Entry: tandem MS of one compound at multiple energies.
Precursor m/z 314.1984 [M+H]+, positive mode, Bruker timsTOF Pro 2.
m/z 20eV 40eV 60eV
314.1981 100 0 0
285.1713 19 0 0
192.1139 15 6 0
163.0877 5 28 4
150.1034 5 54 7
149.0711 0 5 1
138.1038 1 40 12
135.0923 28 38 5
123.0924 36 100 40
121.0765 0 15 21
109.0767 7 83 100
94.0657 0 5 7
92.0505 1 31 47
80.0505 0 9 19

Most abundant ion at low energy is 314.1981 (C17H24N5O+); at high energy it is 109.0767 (C6H9N2+).
{"fragments": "285.1713 C16H21N4O+; 192.1139 C10H14N3O+; 163.0877 C9H11N2O+; 150.1034 C8H12N3+; 138.1038 C7H12N3+; 135.0923 C8H11N2+; 123.0924 C7H11N2+; 121.0765 C7H9N2+", "formula": "C17H23N5O", "smiles": "Cc1c(C2CNCC2C(=O)N(C)Cc2ccccn2)cnn1C"}
